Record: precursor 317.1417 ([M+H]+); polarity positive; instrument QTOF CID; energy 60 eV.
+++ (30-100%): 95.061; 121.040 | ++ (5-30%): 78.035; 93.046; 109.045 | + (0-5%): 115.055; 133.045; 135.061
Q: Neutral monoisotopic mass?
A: 316.1336
Q: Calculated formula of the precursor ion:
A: C16H18FN4O2+
Q: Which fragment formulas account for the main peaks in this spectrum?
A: 135.061 C9H8F+, 109.045 C7H6F+
Q: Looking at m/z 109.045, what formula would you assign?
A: C7H6F+
Q: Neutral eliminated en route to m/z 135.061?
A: C7H10N4O2
Q: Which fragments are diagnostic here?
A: 109.045 = fluorobenzyl
Q: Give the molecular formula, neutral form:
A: C16H17FN4O2
Q: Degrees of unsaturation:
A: 10
Q: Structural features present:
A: amide; urea; benzene ring; pyridine; aryl fluoride
Q: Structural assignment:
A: N(C(=O)NCC(Cc1ccc(F)cc1)C(N)=O)c1ccncc1
